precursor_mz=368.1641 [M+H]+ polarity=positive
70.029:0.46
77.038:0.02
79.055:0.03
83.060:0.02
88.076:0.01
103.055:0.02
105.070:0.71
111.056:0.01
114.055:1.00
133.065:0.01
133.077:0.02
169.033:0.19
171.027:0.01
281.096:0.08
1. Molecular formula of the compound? C17H25N3O4S
2. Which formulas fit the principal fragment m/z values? 281.096 C13H17N2O3S+, 169.033 C8H9O2S+, 114.055 C5H8NO2+, 105.070 C8H9+, 70.029 C3H4NO+
3. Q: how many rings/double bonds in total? 7
4. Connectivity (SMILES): Cc1ccc(S(=O)(=O)N2CCN(C(=O)N3CCOCC3)CC2)c(C)c1
5. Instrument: Bruker timsTOF Pro 2
6. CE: 40 eV
7. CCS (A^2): 183.5
